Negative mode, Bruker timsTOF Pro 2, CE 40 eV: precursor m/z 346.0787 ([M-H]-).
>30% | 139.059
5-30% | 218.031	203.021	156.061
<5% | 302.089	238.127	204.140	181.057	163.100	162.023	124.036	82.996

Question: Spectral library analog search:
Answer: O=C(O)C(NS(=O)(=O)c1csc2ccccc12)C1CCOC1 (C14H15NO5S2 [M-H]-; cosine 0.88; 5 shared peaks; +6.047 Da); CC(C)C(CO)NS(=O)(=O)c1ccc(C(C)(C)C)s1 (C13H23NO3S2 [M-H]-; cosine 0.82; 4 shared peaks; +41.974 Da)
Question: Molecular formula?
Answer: C14H21NO5S2
Question: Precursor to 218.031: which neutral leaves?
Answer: C6H8O3
Question: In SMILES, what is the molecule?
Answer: CC(C)(C)c1sc(C(=O)O)cc1S(=O)(=O)N1CCCC1CO
Question: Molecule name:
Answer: 5-tert-butyl-4-{[(2R)-2-(hydroxymethyl)pyrrolidin-1-yl]sulfonyl}thiophene-2-carboxylic acid
